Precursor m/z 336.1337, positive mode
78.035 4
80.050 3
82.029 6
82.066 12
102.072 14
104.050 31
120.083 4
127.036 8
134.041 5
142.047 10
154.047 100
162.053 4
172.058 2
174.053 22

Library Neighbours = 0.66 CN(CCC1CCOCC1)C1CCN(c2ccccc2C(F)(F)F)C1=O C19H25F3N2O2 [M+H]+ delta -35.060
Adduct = [M+H]+
Neutral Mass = 335.1257
Candidate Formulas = C14H17F4N3O2 (+2.2 ppm), C12H22FN5OS2 (+4.3 ppm), C19H17F4N (-9.8 ppm); 59 CHNOPSFCl formulas within 10 ppm
Formula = C14H17F4N3O2
Fragments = 174.053 C8H7F3N+, 154.047 C8H6F2N+, 104.050 C7H6N+, 102.072 C5H9FN+, 82.066 C5H8N+
Smiles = O=C(NCCc1cccc(C(F)(F)F)n1)N1CC(F)CC1CO
Name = 4-fluoro-2-(hydroxymethyl)-N-{2-[6-(trifluoromethyl)pyridin-2-yl]ethyl}pyrrolidine-1-carboxamide
Instrument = Bruker timsTOF Pro 2
Collision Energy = 60 eV
